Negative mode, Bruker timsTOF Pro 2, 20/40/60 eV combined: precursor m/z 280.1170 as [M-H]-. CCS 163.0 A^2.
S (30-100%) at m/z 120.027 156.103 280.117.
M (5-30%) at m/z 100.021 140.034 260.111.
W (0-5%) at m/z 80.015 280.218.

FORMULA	C12H18F3NO3
SMILES	O=C(O)CC1(NC(=O)CCC(F)(F)F)CCCCC1
